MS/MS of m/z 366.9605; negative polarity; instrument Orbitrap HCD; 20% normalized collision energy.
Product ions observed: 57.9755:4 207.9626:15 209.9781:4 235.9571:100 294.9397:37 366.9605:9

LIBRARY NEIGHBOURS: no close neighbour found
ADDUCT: [M-H]-
CANDIDATE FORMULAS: C9H9ClF3O8P (+0.6 ppm), C10H8O13S (-2.1 ppm), C14H9ClN2O4S2 (-3.9 ppm), C12H9Cl2F2N2O3P (-4.9 ppm); 72 CHNOPSFCl formulas within 5 ppm
FORMULA: C14H9ClN2O4S2
PRECURSOR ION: C14H8ClN2O4S2-
FRAGMENTS: 294.9397 C11H4ClN2O2S2-
SMILES: O=C(O)CCn1c(O)c(C2=c3cc(Cl)ccc3=NC2=O)sc1=S
